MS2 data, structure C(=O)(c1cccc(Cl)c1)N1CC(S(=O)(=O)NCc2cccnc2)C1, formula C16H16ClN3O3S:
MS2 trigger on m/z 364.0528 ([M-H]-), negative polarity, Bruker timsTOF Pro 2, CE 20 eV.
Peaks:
**abundant** 154.007 [C7H5ClNO-] 194.038 [C10H9ClNO-] 300.091 364.053 [C16H15ClN3O3S-]
**less abundant** 64.971 [HO2S-] 171.023 [C6H7N2O2S-]
CCS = 187.3
